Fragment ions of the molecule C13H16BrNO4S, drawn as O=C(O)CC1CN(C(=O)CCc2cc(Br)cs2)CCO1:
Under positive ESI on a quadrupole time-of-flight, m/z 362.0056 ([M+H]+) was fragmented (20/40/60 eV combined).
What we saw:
84.0028 = 2,
85.0283 = 2,
86.0606 = 19,
96.0037 = 2,
110.0608 = 4,
128.0707 = 100,
146.0811 = 35,
174.9214 = 87,
176.9236 = 4,
301.9864 = 2,
362.0086 = 9
CCS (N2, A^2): 172.3
